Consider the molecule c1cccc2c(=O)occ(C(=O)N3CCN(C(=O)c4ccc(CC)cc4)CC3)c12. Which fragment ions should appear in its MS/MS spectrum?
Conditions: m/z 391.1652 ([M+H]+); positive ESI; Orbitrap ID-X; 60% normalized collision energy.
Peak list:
{"MZ": [173.024, 145.028, 133.076, 133.065, 130.073, 129.070, 123.080, 105.070, 103.054, 95.049, 89.038, 79.054], "y": [21, 7, 17, 100, 8, 11, 17, 18, 11, 5, 14, 20], "ann": ["C10H5O3+", "C9H5O2+", "", "C9H9O+", "", "", "", "C8H9+", "C8H7+", "", "C7H5+", "C6H7+"]}
